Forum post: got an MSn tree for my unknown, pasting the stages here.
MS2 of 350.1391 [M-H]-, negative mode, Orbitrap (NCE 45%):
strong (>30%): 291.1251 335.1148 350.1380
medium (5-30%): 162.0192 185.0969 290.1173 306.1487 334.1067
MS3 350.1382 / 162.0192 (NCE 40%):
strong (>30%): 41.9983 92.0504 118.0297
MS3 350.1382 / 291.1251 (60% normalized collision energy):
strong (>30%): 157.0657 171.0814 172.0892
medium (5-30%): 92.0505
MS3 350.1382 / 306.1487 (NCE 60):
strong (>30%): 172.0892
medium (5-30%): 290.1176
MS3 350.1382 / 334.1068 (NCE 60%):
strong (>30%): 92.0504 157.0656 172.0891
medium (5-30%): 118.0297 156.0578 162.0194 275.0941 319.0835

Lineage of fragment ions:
C21H20NO4-, minus C13H16O gives C8H4NO3-
C21H20NO4-, minus C2H3O2 gives C19H17NO2-
C21H20NO4-, minus CO2 gives C20H20NO2-
C21H20NO4-, minus CH4 gives C20H16NO4-
Molecular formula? C21H21NO4. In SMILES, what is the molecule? CC1(C)C(=O)C(C)(C)c2cc(C(=O)Nc3ccc(C(=O)O)cc3)ccc21.
